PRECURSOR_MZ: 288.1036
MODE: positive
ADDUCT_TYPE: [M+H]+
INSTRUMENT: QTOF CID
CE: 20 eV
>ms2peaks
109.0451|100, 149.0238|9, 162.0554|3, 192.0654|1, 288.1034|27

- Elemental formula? C16H14FNO3
- Can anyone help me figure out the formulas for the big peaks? 162.0554 C9H8NO2+, 149.0238 C8H5O3+, 109.0451 C7H6F+
- What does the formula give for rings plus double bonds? 10
- Predicted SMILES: CN(Cc1ccc(F)cc1)C(=O)c1cccc(C(=O)O)c1
